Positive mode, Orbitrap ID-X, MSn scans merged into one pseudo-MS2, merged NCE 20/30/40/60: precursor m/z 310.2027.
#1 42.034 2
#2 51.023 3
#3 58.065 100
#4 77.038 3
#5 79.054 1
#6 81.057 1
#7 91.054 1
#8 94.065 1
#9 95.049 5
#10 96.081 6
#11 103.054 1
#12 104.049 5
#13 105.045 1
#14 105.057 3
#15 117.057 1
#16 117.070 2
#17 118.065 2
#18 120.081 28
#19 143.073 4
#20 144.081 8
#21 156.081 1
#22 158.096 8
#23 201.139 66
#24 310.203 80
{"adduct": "[M+H]+", "neutral_mass": "309.1953", "formula": "C18H23N5", "fragments": "201.139 C13H17N2+; 120.081 C8H10N+; 58.065 C3H8N+", "smiles": "C12CN(Cc3nnc4n3CCC4)CC1CN(c1ccccc1)C2", "name": "2-phenyl-5-({5H,6H,7H-pyrrolo[2,1-c][1,2,4]triazol-3-yl}methyl)-octahydropyrrolo[3,4-c]pyrrole"}
